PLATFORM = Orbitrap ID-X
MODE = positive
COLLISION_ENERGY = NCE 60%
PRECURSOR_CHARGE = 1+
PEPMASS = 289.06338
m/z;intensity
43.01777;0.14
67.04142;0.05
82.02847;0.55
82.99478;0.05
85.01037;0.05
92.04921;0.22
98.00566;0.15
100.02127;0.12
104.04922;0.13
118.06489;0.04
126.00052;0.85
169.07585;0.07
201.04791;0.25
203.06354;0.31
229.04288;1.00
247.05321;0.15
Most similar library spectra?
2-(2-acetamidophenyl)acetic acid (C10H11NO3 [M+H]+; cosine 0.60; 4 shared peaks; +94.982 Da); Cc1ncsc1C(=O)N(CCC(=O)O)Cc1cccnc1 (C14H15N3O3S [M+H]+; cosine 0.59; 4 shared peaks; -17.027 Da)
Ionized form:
[M+H]+
Formula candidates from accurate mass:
C15H5FN6 (+0.5 ppm), C14H12N2O3S (-2.6 ppm), C8H17ClN2O5S (+5.0 ppm); 26 CHNOPSFCl formulas within 5 ppm
Predicted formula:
C14H12N2O3S
Determine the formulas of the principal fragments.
229.04288 C12H9N2OS+; 203.06354 C11H11N2S+; 201.04791 C11H9N2S+; 126.00052 C5H4NOS+; 92.04921 C6H6N+
SMILES:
CC(=O)N(c1ccccc1)c1nc(C=CC(=O)O)cs1
